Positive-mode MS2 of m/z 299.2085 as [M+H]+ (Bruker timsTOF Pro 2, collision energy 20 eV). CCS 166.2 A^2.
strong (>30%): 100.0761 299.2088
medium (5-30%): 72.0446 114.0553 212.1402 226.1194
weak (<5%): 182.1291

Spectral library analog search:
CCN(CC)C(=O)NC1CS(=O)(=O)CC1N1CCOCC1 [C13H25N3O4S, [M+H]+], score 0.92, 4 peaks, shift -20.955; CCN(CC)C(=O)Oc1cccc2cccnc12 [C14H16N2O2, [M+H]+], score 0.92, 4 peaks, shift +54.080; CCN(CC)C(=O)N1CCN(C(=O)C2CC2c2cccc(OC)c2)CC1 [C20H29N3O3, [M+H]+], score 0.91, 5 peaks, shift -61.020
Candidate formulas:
C11H27FN4O4 (-1.4 ppm), C14H26N4O3 (+2.5 ppm), C12H28F2N4S (+3.2 ppm), C8H27N8O2P (+5.9 ppm); 9 CHNOPSFCl formulas within 10 ppm
Identify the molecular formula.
C14H26N4O3
Which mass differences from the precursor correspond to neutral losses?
C4H11N (diethylamine) to 226.1194
Proposed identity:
N,N-diethyl-4-(morpholine-4-carbonyl)piperazine-1-carboxamide
Resolved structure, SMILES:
CCN(CC)C(=O)N1CCN(C(=O)N2CCOCC2)CC1
